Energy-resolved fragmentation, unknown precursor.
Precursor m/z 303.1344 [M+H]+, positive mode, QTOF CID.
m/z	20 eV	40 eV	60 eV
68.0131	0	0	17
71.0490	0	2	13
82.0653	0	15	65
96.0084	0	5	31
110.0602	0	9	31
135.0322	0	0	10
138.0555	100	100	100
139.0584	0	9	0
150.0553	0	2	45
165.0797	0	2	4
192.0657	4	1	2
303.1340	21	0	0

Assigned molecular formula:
C16H18N2O4
Proposed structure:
COc1ccc2c(c1)N(C(=O)c1ncoc1C(C)C)CCO2
Assigned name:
6-methoxy-4-[5-(propan-2-yl)-1,3-oxazole-4-carbonyl]-3,4-dihydro-2H-1,4-benzoxazine
